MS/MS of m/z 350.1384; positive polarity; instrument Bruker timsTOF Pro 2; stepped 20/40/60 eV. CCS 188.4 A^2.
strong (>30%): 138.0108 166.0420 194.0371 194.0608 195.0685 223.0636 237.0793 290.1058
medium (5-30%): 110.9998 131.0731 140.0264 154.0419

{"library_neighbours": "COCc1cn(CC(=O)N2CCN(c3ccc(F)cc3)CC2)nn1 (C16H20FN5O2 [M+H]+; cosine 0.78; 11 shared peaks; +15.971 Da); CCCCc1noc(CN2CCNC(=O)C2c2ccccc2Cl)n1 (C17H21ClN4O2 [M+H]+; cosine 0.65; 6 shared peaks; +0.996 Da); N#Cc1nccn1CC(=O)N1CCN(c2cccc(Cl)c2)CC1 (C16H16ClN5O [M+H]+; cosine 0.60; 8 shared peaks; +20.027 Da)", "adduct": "[M+H]+", "candidate_formulas": "C16H20ClN5O2 (+1.6 ppm), C10H24FN3O7S (-2.2 ppm), C16H19F4NO3 (+2.9 ppm), C11H20FN7O3S (-6.1 ppm), C13H24ClN5O2S (-8.0 ppm); 72 CHNOPSFCl formulas within 10 ppm", "formula": "C16H20ClN5O2", "fragments": "237.0793 C12H14ClN2O+; 223.0636 C11H12ClN2O+; 195.0685 C10H12ClN2+; 194.0371 C10H9ClNO+; 166.0420 C9H9ClN+", "smiles": "COCc1cn(CC(=O)N2CCN(c3cccc(Cl)c3)CC2)nn1"}
